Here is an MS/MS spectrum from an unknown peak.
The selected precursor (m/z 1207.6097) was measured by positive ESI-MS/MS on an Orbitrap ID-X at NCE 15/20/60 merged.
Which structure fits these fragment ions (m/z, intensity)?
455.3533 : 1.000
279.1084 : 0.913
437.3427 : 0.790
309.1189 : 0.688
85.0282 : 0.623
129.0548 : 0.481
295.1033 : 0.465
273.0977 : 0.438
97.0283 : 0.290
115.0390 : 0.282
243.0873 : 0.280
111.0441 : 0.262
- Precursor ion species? [M+H]+
- Monoisotopic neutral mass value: 1206.6033
- What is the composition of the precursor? C58H95O26+
- MS2 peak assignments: 309.1189 C12H21O9+, 295.1033 C11H19O9+, 279.1084 C11H19O8+, 129.0548 C6H9O3+, 115.0390 C5H7O3+, 111.0441 C6H7O2+, 97.0283 C5H5O2+, 85.0282 C4H5O2+
- Fragment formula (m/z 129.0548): C6H9O3+
- Interpret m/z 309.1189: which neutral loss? C46H74O17
- Neutral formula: C58H94O26
- In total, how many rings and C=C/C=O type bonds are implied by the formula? 12
- Assign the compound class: Lipids and lipid-like molecules > Prenol lipids
- Structural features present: ester, alcohol, glycoside
- Any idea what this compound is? Fulvotomentoside A
- Structure, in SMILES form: O1CC(O)C(OC2OCC(O)C(O)C2O)C(OC2OC(C)C(O)C(O)C2O)C1OC1CCC2(C)C(CCC3(C)C2CC=C2C4CC(C)(C)CCC4(C(=O)OC4OC(CO)C(OC5OC(CO)C(O)C(O)C5O)C(O)C4O)CCC23C)C1(C)CO
